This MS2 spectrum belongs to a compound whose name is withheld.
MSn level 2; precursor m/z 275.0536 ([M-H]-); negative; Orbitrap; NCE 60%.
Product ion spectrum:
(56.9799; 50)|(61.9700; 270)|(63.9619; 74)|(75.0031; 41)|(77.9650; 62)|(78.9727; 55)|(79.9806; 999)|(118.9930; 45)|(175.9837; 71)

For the [M-H]- case the neutral comes to 275.0536 + 1.0073 = 276.0609 Da.
Within 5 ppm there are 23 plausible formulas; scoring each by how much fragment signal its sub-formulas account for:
C8H10F2N6OS +1.4 ppm, 19%
C7H17FN2O4S2 -1.8 ppm, 91%
C10H16N2O3S2 +2.3 ppm, 95%
C15H13FO2S -4.2 ppm, 7%
C6H15F2N4O2PS -4.6 ppm, 93%
Most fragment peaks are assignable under C10H16N2O3S2, so it is kept (+2.3 ppm, RDBE 4).
My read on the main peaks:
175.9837 C5H6NO2S2-, loss of C5H9NO
79.9806 H2NO2S-, loss of C10H13NOS
78.9727 HNO2S-, loss of C10H14NOS
77.9650 NO2S-, loss of C10H15NOS
63.9619 O2S-, loss of C10H15N2OS
61.9700 NOS-, loss of C10H15NO2S
Fragments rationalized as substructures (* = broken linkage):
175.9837 *c1cc(S(N)(=O)=O)c(C)s1
79.9806 *S(N)(=O)=O
78.9727 *S(N)(=O)=O
77.9650 *S(N)(=O)=O
Structure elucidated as S(N)(=O)(=O)c1cc(C(=O)NC(C)CC)sc1C; its formula is C10H16N2O3S2.
